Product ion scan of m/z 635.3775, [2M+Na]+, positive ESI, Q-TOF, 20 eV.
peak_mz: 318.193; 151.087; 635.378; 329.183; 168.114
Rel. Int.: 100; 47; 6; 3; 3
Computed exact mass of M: 306.1943
Identify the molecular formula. C17H26N2O3
Determine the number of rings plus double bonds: 6
Structural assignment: Cc1cccc(C)c1OCCNC(=O)NC1CCOC(C)C1
